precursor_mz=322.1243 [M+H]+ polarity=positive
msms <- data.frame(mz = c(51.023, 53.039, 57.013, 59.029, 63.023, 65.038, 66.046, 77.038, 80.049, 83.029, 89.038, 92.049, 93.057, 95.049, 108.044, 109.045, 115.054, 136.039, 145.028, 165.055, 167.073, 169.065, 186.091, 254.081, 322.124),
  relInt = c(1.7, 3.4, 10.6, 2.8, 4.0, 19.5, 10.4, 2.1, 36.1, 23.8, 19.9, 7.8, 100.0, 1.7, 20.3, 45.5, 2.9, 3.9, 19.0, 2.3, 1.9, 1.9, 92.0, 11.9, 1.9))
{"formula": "C20H16FNO2", "fragments": "186.091 C12H12NO+; 93.057 C6H7N+; 80.049 C5H6N+", "groups": "amide; benzene ring; aryl fluoride", "smiles": "C(=O)(Cc1cccc(F)c1)Nc1ccccc1Oc1ccccc1", "name": "2-(3-fluorophenyl)-N-(2-phenoxyphenyl)acetamide", "instrument": "Orbitrap ID-X, MSn scans merged into one pseudo-MS2", "collision_energy": "stepped or merged NCE 20/30/40/60"}
